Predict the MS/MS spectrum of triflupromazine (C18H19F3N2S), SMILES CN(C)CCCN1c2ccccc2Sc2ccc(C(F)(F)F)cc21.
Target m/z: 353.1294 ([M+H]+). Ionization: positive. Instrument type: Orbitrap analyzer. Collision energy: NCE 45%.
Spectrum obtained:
MZ=58.0648|INT=100
MZ=86.0960|INT=91
MZ=280.0410|INT=6
MZ=248.0686|INT=3
